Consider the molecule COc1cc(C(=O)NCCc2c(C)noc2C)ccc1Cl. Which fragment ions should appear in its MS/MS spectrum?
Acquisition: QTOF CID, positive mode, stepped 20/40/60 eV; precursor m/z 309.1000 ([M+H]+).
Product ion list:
77.039/15
82.066/12
111.000/12
125.988/13
141.011/18
169.006/100
309.101/11
Ion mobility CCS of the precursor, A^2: 173.1
